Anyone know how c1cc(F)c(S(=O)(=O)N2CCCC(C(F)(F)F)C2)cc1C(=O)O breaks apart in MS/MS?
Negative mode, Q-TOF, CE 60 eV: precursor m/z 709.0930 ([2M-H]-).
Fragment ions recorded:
short [<5%]: [110.017 [C6H3FO-]]
medium [5-30%]: [157.984 [C6H3FO2S-], 246.091]
tall [>30%]: [216.031 [C6H9F3NO2S-]]
Collision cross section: 237.5
